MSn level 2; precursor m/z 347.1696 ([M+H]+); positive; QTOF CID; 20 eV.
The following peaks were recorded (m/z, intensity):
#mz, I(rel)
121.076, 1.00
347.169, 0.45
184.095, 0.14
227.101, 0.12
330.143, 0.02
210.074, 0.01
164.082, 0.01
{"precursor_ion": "C15H22F3N4O2+", "formula": "C15H21F3N4O2", "smiles": "C(=O)(NC1CCCc2cn[nH]c21)N1CCCC(O)(C(F)(F)F)CC1"}
